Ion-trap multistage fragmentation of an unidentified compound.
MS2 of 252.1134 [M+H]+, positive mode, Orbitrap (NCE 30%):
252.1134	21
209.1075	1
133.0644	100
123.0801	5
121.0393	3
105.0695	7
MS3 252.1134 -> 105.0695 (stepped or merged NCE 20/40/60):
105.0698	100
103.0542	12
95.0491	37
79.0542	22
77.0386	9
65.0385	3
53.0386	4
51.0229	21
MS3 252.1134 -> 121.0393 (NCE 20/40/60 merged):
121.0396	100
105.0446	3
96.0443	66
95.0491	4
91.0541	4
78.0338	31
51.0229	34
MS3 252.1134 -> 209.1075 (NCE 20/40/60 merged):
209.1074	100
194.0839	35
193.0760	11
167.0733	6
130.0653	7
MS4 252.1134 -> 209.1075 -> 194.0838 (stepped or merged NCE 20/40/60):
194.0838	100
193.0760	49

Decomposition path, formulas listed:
C15H14N3O+ -(C7H5N3O)-> C8H9+
C15H14N3O+ -(CHNO)-> C14H13N2+ -(CH3)-> C13H10N2+
1. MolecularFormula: C15H13N3O
2. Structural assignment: Cc1ccc(C)cc1-c1nc(-c2ccccn2)no1
